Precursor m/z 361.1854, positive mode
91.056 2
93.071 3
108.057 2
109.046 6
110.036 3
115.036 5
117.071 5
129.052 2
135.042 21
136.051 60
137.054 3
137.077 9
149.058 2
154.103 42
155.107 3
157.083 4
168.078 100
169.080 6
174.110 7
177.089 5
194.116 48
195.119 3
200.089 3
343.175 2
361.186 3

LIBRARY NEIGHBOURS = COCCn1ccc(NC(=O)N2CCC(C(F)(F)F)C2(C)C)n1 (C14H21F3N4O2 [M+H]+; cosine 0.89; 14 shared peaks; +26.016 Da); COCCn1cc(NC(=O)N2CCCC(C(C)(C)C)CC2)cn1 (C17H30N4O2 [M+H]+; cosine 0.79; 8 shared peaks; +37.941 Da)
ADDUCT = [M+H]+
FORMULA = C16H23F3N4O2
FRAGMENTS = 194.116 C9H15F3N+, 177.089 C9H12F3+, 174.110 C9H14F2N+, 168.078 C7H10N3O2+, 135.042 C6H6F3+
SMILES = COCCn1ccc(NC(=O)N2CCC(C(F)(F)F)C3(CCC3)C2)n1
INSTRUMENT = Bruker timsTOF Pro 2
COLLISION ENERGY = 40 eV
CCS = 182.7
